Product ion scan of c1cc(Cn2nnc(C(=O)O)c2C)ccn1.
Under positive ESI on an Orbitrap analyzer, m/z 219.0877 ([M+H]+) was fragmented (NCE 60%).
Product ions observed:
80.049 999
107.060 934
92.049 693
93.057 364
132.068 310
65.038 293
104.049 210
131.060 204
145.076 117
105.057 104
95.049 97
130.065 90
